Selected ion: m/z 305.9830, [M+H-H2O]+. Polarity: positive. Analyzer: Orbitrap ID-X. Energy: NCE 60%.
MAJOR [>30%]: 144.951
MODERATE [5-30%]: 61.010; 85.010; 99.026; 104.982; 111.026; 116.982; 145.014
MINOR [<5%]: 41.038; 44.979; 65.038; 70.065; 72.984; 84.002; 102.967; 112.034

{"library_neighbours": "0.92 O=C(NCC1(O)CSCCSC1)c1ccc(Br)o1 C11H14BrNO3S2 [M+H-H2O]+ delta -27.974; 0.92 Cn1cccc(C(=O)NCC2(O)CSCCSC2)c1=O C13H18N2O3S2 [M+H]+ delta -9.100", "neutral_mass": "322.9875", "formula": "C11H14ClNO2S3", "fragments": "145.014 C6H9S2+; 144.951 C5H2ClOS+; 116.982 C4H5S2+; 111.026 C6H7S+; 104.982 C3H5S2+; 99.026 C5H7S+; 85.010 C4H5S+; 61.010 C2H5S+", "smiles": "O=C(NCC1(O)CSCCSC1)c1ccc(Cl)s1", "name": "5-Chloro-N-[(6-hydroxy-1,4-dithiepan-6-yl)methyl]thiophene-2-carboxamide"}
